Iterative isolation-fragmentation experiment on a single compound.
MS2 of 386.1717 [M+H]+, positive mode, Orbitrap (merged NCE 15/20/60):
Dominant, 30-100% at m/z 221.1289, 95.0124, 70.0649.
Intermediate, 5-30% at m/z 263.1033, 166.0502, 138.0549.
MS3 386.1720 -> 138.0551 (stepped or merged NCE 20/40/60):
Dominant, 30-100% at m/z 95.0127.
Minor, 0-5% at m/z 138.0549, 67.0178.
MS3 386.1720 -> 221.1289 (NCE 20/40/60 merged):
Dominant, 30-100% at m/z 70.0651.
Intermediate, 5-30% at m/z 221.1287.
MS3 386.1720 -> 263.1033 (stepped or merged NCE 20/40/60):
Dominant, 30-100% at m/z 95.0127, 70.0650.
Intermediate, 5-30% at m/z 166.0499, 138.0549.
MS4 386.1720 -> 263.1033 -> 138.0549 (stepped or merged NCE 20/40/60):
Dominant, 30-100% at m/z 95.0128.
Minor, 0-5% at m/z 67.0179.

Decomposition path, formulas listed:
C20H24N3O5+ -(C13H16N2O3)-> C7H8NO2+
C20H24N3O5+ -(C8H7NO3)-> C12H17N2O2+
C20H24N3O5+ -(C7H9NO)-> C13H15N2O4+ -(C6H7NO2)-> C7H8NO2+
Neutral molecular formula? C20H23N3O5
Tentative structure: COc1ccc(NC(=O)C2CCCN2C(=O)C(C)NC(=O)c2ccco2)cc1
